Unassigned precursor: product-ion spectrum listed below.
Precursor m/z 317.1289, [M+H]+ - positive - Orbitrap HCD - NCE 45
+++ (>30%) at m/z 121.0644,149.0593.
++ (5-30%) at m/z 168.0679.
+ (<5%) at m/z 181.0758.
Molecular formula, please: C20H16N2O2
Proposed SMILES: CC(=O)Oc1ccc(Cn2cnc3cc4ccccc4cc32)cc1
